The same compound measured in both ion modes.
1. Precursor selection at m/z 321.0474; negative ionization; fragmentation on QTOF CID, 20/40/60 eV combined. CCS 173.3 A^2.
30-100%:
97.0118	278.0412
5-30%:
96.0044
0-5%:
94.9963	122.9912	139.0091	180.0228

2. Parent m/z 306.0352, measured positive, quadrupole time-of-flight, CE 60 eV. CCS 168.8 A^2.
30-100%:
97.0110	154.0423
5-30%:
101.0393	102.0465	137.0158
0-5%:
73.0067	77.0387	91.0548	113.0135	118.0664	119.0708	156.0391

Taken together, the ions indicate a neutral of 322.0547 from 321.0474 as [M-H]-; 322.0545 from 306.0352 as [M+H-NH3]+.
formula	C15H15ClN2O2S
fragments	from the [M+H-NH3]+ precursor, 154.0423 C8H9ClN+; 137.0158 C8H6Cl+; 102.0465 C8H6+; 101.0393 C8H5+; 97.0110 C5H5S+
smiles	c1ccc(CC(=O)NC(C)(C(N)=O)c2cccc(Cl)c2)s1
